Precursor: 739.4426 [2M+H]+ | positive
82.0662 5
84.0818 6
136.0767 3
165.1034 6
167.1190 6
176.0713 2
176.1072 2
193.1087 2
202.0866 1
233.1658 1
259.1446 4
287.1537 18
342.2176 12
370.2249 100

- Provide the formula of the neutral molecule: C20H27N5O2
- Present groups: amide, secondary amine, benzene ring, piperidine
- SMILES: Cc1c(C(=O)N2CCC(Oc3ccccc3)CC2)nnn1C1CCNCC1
- MS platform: Bruker timsTOF Pro 2
- CE: 20/40/60 eV combined
- Collision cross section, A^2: 290.0
